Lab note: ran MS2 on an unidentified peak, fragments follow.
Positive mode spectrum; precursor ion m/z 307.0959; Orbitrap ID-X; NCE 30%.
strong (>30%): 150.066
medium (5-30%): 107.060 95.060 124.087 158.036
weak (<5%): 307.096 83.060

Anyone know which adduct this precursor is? [M+H]+
What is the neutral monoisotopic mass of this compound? 306.0884
Fragment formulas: 158.036 C7H9ClNO+; 150.066 C7H8N3O+; 124.087 C6H10N3+; 107.060 C6H7N2+; 95.060 C5H7N2+
Formula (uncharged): C14H15ClN4O2
Chemical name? N-(5-CHLORO-2-METHOXYPHENYL)-1H,4H,5H,6H,7H-IMIDAZO[4,5-C]PYRIDINE-5-CARBOXAMIDE
Which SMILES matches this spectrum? COc1ccc(Cl)cc1NC(=O)N1CCc2nc[nH]c2C1
